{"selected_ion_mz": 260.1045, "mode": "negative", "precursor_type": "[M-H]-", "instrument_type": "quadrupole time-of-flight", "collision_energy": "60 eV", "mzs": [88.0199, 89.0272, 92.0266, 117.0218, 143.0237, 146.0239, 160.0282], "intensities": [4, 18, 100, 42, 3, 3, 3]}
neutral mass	261.1113
formula	C13H15N3O3
name	N-(4-methyl-1,2,5-oxadiazol-3-yl)-4-propoxybenzamide
smiles	CCCOc1ccc(C(=O)Nc2nonc2C)cc1
